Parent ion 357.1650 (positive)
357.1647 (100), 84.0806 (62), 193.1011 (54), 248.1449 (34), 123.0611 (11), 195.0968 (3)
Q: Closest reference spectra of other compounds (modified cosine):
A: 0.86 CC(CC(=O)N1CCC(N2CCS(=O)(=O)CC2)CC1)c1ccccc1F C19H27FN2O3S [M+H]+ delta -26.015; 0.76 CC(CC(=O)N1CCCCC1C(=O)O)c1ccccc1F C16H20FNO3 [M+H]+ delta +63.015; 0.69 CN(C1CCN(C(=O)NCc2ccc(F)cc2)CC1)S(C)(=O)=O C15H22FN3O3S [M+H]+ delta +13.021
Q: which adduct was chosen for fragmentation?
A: [M+H]+
Q: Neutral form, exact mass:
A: 356.1570
Q: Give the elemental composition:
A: C17H25FN2O3S
Q: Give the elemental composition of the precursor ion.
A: C17H26FN2O3S+
Q: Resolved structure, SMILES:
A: c1cc(C(C)CC(=O)N2CCC(N(C)S(C)(=O)=O)CC2)ccc1F
Q: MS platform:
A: Bruker timsTOF Pro 2
Q: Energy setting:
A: 20 eV
Q: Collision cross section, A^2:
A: 180.9
